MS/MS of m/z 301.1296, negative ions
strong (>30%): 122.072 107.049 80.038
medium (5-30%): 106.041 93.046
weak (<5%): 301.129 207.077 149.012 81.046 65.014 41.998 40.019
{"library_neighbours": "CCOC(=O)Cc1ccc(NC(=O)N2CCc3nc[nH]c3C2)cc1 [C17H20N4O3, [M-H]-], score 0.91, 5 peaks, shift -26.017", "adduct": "[M-H]-", "neutral_mass": "302.1379", "candidate_formulas": "C9H19N8O2P (+0.1 ppm), C12H22ClF3N2O (-1.3 ppm), C15H26O2S2 (-1.8 ppm), C15H18N4O3 (-3.4 ppm), C9H23ClN4O5 (+3.9 ppm); 18 CHNOPSFCl formulas within 5 ppm", "formula": "C15H18N4O3", "fragments": "122.072 C6H8N3-; 107.049 C5H5N3-; 106.041 C5H4N3-; 93.046 C5H5N2-; 80.038 C4H4N2-", "diagnostic_ions": "41.998 = cyanate", "rdbe": "9", "smiles": "c1cc(NC(=O)N2CCc3nc[nH]c3C2)cc(OC)c1OC", "name": "N-(3,4-DIMETHOXYPHENYL)-1H,4H,5H,6H,7H-IMIDAZO[4,5-C]PYRIDINE-5-CARBOXAMIDE", "instrument": "Orbitrap ID-X, MSn scans merged into one pseudo-MS2", "collision_energy": "stepped or merged NCE 20/30/40/60"}
